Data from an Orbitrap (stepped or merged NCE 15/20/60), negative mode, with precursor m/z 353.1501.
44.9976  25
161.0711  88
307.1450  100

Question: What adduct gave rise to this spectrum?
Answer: [M+HCOO]-
Question: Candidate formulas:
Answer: C14H21ClN6 (+0.9 ppm), C19H20N2O2 (-1.9 ppm), C12H20N8S (-4.1 ppm), C12H25FN4S2 (+4.6 ppm), C14H23F3N2S (-4.9 ppm); 13 CHNOPSFCl formulas within 5 ppm
Question: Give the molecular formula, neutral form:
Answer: C19H20N2O2
Question: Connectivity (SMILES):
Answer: O=C(CCCc1ccccc1)Nc1ccc2c(c1)CCC(=O)N2
